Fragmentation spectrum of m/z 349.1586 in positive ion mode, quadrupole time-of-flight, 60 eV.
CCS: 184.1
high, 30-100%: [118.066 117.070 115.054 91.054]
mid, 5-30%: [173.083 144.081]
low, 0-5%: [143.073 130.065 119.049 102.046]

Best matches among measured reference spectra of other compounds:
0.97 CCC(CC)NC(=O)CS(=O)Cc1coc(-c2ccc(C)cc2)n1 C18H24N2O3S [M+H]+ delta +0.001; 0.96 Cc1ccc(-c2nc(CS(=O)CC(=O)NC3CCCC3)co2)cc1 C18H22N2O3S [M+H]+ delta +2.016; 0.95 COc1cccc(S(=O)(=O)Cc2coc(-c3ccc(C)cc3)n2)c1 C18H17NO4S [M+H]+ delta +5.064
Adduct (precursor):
[M+H]+
Formula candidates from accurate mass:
C18H24N2O3S (+1.6 ppm), C11H24F3N4O3P (-7.1 ppm), C10H23ClF2N6O3 (+7.2 ppm), C13H22F2N6OS (-8.8 ppm), C15H25F5OS (-9.5 ppm); 68 CHNOPSFCl formulas within 10 ppm
What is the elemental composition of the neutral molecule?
C18H24N2O3S
Major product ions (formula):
173.083 C11H11NO+, 144.081 C10H10N+, 143.073 C10H9N+, 118.066 C8H8N+, 91.054 C7H7+
Can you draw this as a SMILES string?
Cc1ccc(-c2nc(CS(=O)C(C)C(=O)NC(C)(C)C)co2)cc1
